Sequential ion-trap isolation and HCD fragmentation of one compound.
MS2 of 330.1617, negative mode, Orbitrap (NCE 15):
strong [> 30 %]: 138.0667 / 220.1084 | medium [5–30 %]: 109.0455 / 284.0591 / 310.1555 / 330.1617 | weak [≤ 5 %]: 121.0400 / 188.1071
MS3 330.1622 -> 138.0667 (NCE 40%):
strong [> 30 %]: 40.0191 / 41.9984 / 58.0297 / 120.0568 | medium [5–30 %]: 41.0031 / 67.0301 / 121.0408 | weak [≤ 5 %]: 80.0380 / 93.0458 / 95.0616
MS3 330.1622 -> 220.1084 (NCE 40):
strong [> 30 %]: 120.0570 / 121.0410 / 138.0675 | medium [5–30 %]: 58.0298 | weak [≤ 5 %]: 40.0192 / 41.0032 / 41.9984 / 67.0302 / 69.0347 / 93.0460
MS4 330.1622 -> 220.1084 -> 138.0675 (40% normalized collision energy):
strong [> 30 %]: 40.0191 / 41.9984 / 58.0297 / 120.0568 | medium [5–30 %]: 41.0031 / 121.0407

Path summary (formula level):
C18H21FN3O2- -(C12H13FO)-> C6H8N3O-
C18H21FN3O2- -(C7H7F)-> C11H14N3O2- -(C5H6O)-> C6H8N3O-
Adduct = [M-H]-
Formula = C18H22FN3O2
Smiles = c1(CC2(O)CCN(C(=O)CCc3cnc[nH]3)CC2)ccccc1F
